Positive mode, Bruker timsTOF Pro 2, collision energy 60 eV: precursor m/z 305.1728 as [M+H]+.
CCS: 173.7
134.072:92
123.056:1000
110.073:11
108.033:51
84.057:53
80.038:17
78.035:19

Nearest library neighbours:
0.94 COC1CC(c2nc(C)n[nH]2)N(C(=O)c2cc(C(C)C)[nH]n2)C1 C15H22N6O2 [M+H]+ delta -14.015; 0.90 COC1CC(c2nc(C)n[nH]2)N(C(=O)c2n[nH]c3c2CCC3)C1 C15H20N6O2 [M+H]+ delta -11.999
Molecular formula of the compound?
C14H20N6O2
Elucidated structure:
CCc1cc(C(=O)N2CC(OC)CC2c2nc(C)n[nH]2)[nH]n1
